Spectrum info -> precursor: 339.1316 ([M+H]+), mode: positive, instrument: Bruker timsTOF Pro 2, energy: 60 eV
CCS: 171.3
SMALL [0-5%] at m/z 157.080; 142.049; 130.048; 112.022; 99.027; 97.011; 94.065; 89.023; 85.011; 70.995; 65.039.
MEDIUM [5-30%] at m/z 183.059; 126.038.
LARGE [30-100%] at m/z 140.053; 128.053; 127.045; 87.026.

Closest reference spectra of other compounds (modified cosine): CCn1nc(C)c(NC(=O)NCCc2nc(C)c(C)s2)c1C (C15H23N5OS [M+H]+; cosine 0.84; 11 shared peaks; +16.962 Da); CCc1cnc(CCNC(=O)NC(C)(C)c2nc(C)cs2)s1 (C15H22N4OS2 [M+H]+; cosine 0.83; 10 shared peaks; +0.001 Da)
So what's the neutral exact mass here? 338.1235
Possible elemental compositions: C15H28ClO2PS (+2.1 ppm), C15H22N4OS2 (+2.4 ppm), C10H14F4N8O (+4.9 ppm), C14H18N4O6 (+5.0 ppm), C9H16F2N8O4 (-5.7 ppm); 69 CHNOPSFCl formulas within 10 ppm
Formula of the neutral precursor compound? C15H22N4OS2
Which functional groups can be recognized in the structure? urea; thiazole
Any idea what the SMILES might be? Cc1nc(C)c(CCNC(=O)NCCc2nc(C)c(C)s2)s1
